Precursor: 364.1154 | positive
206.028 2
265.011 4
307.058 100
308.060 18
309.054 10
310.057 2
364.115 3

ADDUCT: [M+H]+
NEUTRAL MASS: 363.1075
CANDIDATE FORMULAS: C11H27Cl2N5S2 (-1.0 ppm), C17H21N3O2S2 (+1.7 ppm), C10H22FN3O8S (-8.4 ppm); 104 CHNOPSFCl formulas within 10 ppm
FORMULA: C17H21N3O2S2
SMILES: C=CCNC(=O)CSc1nc2sc3c(c2c(=O)n1CCC)CCC3
INSTRUMENT: Bruker timsTOF Pro 2
COLLISION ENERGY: 20 eV
CCS: 187.6
